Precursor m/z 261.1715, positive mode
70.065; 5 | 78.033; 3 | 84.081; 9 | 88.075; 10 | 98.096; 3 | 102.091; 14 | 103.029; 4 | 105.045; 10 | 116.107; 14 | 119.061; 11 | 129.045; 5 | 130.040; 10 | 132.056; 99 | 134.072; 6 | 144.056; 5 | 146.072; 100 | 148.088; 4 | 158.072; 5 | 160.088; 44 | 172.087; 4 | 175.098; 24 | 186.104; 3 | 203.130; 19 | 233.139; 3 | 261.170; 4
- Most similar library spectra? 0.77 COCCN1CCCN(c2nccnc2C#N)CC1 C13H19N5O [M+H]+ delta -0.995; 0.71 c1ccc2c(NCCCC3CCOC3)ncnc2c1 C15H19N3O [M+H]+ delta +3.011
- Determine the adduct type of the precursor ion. [M+H]+
- Candidate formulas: C14H20N4O (+2.0 ppm), C9H20F4N4 (+7.0 ppm), C13H24O5 (+7.1 ppm), C7H17FN10 (+7.9 ppm); 8 CHNOPSFCl formulas within 10 ppm
- Candidate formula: C14H20N4O
- Which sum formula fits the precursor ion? C14H21N4O+
- What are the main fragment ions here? 203.130 C11H15N4+; 175.098 C9H11N4+; 160.088 C9H10N3+; 146.072 C8H8N3+; 132.056 C7H6N3+; 119.061 C7H7N2+; 116.107 C6H14NO+; 102.091 C5H12NO+
- Anyone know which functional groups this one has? alcohol; tertiary amine; nitrile; pyridine
- Assigned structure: CC(CO)N1CCCN(c2cnccc2C#N)CC1
- Which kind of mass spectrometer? Bruker timsTOF Pro 2
- Collision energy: 40 eV
- Collision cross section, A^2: 155.8
